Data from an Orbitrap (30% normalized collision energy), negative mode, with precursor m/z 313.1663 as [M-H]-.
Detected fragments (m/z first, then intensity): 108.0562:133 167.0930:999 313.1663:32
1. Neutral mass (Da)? 314.1743
2. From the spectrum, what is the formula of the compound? C17H22N4O2
3. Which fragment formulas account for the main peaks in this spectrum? 167.0930 C7H11N4O-; 108.0562 C5H6N3-
4. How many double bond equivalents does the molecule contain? 9
5. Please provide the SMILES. Cc1nc(C2COCC2NC(=O)Cc2ccc(C)c(C)c2)n[nH]1
